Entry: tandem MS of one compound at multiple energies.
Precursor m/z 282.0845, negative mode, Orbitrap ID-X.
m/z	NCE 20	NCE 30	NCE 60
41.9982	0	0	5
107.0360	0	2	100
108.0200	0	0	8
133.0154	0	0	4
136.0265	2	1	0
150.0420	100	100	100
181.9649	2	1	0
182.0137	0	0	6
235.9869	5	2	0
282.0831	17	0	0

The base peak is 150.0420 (C5H4N5O-) when the collision energy is low and 107.0360 (C4H3N4-) when it is high.
adduct	[M-H]-
fragments	150.0420 C5H4N5O-, 107.0360 C4H3N4-
formula	C10H13N5O5
np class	Carbohydrates / Nucleosides / Purine nucleos(t)ides
name	isoguanosine
smiles	Nc1[nH]c(=O)nc2c1ncn2C1OC(CO)C(O)C1O
